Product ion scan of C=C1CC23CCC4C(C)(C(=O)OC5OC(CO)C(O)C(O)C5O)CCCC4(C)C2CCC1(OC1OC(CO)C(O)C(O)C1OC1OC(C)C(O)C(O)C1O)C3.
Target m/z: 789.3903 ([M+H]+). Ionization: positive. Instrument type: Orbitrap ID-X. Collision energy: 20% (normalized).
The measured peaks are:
- BIG PEAKS (over 30%): 85.028; 129.054; 147.065; 309.118; 319.227; 465.285
- MID-SIZE PEAKS (5 to 30%): 71.049; 83.049; 111.044; 127.038; 145.049; 163.060; 237.076; 255.086; 273.097; 447.276
